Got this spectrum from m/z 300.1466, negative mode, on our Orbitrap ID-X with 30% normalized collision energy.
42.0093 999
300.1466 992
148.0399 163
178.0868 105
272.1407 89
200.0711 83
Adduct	[M-H]-
Formula	C15H19N5O2
Precursor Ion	C15H18N5O2-
Smiles	CC(C)Oc1ccc(C(=O)N2CCC(c3nn[nH]n3)C2)cc1
